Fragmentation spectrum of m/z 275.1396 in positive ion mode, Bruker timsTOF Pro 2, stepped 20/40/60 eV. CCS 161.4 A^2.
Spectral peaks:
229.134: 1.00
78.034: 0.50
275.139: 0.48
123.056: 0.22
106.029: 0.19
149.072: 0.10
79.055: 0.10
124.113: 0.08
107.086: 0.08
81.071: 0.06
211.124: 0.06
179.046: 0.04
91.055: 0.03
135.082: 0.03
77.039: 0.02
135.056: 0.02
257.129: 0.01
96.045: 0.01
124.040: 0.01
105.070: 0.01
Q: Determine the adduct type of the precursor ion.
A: [M+H]+
Q: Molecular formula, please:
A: C15H18N2O3
Q: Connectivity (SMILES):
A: O=C(O)C1CC2CCCCC2N1C(=O)c1ccccn1
